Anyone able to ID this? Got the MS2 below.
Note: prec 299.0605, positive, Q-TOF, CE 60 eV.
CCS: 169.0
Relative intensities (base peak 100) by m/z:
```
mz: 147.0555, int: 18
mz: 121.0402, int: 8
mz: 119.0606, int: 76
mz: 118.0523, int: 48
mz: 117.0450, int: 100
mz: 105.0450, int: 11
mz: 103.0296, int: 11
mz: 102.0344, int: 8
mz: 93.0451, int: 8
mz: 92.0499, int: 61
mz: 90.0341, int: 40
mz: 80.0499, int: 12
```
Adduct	[M+H]+
Formula	C14H10N4O2S
Smiles	Cc1ccn(Cc2nc(-c3ccsc3)no2)c(=O)c1C#N
Name	4-methyl-2-oxo-1-{[3-(thiophen-3-yl)-1,2,4-oxadiazol-5-yl]methyl}-1,2-dihydropyridine-3-carbonitrile
